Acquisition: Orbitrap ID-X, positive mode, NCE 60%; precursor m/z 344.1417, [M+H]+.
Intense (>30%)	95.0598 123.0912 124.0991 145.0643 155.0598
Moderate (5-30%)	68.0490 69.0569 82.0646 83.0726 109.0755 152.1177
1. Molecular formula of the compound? C18H21N3O2S
2. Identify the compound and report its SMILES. C(C)n1cc(CN(C)S(=O)(=O)c2ccc3ccccc3c2)c(C)n1
